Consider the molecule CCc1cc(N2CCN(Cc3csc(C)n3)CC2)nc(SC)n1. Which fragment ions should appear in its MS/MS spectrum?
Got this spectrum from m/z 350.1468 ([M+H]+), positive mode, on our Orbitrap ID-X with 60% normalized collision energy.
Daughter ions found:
   mass/charge      rel. int.
       44.9793             50
       70.9947            515
      112.0213           1000
      130.0318             46
      150.1022            107
      170.0746             47
      176.1181             49
      180.0590             49
      182.0745             51
      196.0901            501
      222.1058            101
      237.1167             44
